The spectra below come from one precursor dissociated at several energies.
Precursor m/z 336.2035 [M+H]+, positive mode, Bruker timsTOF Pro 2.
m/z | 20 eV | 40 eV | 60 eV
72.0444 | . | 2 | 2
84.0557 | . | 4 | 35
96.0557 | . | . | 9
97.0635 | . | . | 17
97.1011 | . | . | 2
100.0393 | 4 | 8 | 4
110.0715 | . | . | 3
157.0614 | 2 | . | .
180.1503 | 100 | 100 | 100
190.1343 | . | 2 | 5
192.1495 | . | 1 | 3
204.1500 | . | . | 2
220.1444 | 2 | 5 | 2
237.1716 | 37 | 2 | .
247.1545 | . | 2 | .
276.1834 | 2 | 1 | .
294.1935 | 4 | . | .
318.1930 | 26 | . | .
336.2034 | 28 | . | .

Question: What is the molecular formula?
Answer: C16H25N5O3
Question: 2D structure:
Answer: CC(=O)NCC(=O)NCC(=O)Nc1cc(CC2CCCCC2)n[nH]1
